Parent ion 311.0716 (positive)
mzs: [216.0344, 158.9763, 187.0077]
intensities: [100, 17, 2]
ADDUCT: [M+H]+
NEUTRAL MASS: 310.0640
FORMULA: C15H16Cl2N2O
RDBE: 8
GROUPS: secondary amine, benzene ring, pyridine, aryl chloride
SMILES: CC(CNCc1cccc(Cl)c1Cl)Oc1ccccn1
INSTRUMENT: Orbitrap ID-X
COLLISION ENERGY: 20% (normalized)
